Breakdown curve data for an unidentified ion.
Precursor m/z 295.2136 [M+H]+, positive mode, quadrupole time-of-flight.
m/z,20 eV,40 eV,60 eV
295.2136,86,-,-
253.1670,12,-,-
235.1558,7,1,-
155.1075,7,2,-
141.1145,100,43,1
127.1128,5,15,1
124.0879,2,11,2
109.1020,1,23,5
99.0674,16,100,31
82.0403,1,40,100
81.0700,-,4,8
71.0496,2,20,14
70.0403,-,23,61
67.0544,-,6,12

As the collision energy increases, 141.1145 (C6H13N4+) gives way to 82.0403 (C3H4N3+) as the dominant ion.
fragments	253.1670 C12H21N4O2+, 141.1145 C6H13N4+, 127.1128 C8H15O+, 124.0879 C6H10N3+, 109.1020 C8H13+, 99.0674 C3H7N4+, 82.0403 C3H4N3+, 71.0496 C4H7O+
formula	C15H26N4O2
smiles	CC(C)C1OCCCC1C(=O)NCc1nncn1C(C)C
